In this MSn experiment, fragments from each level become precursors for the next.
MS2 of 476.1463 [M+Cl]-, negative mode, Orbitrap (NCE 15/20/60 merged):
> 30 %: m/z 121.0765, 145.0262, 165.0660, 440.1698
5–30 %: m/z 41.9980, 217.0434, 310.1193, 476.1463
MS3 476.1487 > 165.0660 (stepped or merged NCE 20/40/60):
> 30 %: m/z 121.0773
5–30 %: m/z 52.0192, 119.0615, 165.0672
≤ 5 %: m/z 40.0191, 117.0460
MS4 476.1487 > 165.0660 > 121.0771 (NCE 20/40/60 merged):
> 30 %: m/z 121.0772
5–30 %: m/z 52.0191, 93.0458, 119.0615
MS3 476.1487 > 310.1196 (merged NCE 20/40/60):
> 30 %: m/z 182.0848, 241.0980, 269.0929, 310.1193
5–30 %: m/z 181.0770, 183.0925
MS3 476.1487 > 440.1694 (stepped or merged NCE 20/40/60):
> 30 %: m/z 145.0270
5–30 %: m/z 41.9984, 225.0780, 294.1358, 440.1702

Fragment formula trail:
C23H22ClF3N5O- -(ClH)-> C23H21F3N5O-
Formula: C23H22F3N5O
Smiles: CN1CCN(c2ccc(-c3cccc(NC(=O)c4ccc(C(F)(F)F)cc4)c3)nn2)CC1
